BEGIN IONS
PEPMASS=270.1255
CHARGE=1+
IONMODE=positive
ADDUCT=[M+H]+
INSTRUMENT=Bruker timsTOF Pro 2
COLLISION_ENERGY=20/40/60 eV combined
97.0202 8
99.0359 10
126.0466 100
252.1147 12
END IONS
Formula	C12H16FN3O3
Smiles	O=C(O)C(CNc1ncc(F)cn1)C1CCOCC1
Name	3-[(5-fluoropyrimidin-2-yl)amino]-2-(oxan-4-yl)propanoic acid
